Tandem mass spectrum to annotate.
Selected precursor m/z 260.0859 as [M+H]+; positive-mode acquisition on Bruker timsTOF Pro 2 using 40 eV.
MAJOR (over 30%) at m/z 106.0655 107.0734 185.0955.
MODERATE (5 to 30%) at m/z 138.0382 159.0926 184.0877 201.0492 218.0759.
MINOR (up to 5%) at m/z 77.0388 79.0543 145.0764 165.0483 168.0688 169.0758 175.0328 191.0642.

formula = C13H13N3OS
smiles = CC(=O)Nc1ccc(Sc2ncccn2)cc1C
